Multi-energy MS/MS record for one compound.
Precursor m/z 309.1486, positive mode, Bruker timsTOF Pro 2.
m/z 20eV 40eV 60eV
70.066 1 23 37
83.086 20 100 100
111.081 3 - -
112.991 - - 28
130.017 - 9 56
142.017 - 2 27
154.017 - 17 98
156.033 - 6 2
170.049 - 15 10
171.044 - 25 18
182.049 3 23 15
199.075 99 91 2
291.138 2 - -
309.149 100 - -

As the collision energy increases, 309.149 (C15H22ClN4O+) gives way to 83.086 (C6H11+) as the dominant ion.
{"adduct": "[M+H]+", "fragments": "199.075 C8H12ClN4+; 182.049 C8H9ClN3+; 171.044 C6H8ClN4+; 170.049 C7H9ClN3+; 154.017 C6H5ClN3+; 142.017 C5H5ClN3+; 130.017 C4H5ClN3+; 112.991 C4H2ClN2+", "formula": "C15H21ClN4O", "smiles": "O=C(C1CCCCC1)N1CCC(Nc2ncc(Cl)cn2)C1"}
